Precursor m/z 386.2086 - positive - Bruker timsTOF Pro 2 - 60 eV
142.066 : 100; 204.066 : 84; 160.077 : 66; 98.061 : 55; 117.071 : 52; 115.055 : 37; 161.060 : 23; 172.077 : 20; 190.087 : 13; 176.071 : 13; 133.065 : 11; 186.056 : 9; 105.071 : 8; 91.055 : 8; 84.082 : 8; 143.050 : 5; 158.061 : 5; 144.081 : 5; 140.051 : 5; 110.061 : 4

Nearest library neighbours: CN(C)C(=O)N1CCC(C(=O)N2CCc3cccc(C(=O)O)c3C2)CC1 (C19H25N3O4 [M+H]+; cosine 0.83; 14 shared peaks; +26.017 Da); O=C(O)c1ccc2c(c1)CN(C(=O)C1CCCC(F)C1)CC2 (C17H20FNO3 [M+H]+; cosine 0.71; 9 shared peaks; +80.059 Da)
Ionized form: [M+H]+
Formulas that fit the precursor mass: C21H33ClFNS (+1.8 ppm), C19H32FN3S2 (-2.2 ppm), C21H27N3O4 (+3.0 ppm); 60 CHNOPSFCl formulas within 10 ppm
Formula: C21H27N3O4
IHD? 10
Candidate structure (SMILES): O=C(O)c1cccc2c1CN(C(=O)C1CCCN(C(=O)N3CCCC3)C1)CC2
